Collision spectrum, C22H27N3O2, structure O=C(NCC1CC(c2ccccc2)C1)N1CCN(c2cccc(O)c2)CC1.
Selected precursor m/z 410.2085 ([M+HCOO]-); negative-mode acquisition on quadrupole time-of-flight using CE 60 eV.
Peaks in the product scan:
92.027 31
107.038 146
108.045 103
120.045 999
122.060 95
177.103 765
